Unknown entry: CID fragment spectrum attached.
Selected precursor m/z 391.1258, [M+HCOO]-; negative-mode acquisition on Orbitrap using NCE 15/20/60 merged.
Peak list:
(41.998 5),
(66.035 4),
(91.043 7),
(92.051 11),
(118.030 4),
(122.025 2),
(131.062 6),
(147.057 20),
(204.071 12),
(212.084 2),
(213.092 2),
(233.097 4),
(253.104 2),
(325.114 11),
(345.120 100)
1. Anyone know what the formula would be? C14H20F2N4O2S
2. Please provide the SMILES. c1cc(S(=O)(=NC)N(C)C)ccc1NC(=O)N1CCC(F)(F)C1
